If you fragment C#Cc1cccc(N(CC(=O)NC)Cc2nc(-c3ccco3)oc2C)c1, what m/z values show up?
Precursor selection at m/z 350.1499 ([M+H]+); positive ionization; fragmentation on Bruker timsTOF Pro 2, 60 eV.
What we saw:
m/z 94.0294, 100 | 95.0135, 9 | 115.0550, 3 | 127.0549, 9 | 128.0629, 17 | 130.0660, 5 | 152.0617, 8 | 154.0662, 9 | 156.0815, 20 | 162.0557, 14 | 178.0659, 3 | 180.0809, 5
CCS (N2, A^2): 181.0
